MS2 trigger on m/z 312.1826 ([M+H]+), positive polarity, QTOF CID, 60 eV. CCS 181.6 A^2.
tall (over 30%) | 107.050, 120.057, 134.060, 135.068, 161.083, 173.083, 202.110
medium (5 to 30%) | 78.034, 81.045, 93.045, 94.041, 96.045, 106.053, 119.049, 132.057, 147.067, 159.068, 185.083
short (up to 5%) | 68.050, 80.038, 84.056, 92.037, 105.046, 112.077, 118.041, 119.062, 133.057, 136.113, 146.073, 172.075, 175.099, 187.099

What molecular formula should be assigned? C17H21N5O. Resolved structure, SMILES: O=C(CC1C=CCC1)N1CCC(Nc2ccc3nccn3n2)C1.
